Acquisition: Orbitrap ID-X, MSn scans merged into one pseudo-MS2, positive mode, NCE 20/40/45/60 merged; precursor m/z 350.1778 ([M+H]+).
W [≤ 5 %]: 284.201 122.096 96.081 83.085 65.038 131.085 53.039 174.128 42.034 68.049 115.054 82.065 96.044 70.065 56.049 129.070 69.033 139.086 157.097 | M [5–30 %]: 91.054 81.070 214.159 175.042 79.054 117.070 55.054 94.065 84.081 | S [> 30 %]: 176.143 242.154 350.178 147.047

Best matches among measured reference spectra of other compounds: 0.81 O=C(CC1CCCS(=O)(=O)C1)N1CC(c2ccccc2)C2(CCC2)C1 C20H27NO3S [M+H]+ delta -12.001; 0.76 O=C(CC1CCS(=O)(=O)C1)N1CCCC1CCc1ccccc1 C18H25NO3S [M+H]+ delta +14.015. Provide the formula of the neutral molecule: C19H27NO3S. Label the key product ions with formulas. 242.154 C16H20NO+, 176.143 C12H18N+, 147.047 C6H11O2S+. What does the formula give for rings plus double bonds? 7. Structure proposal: O=C(CC1CCCS(=O)(=O)C1)N1CCC(Cc2ccccc2)CC1. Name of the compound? 3-[2-(4-benzylpiperidin-1-yl)-2-oxoethyl]-1lambda6-thiane-1,1-dione.
